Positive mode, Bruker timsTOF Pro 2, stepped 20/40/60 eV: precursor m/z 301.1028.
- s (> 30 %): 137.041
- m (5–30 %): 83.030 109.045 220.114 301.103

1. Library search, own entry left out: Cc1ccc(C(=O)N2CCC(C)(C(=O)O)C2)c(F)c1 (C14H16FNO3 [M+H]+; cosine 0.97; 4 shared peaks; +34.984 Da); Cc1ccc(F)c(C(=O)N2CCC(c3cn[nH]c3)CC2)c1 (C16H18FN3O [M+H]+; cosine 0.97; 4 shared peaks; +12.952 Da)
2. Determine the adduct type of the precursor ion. [M+H]+
3. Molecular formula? C13H17FN2O3S
4. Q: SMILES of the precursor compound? Cc1cccc(C(=O)N2CCCC(S(N)(=O)=O)C2)c1F
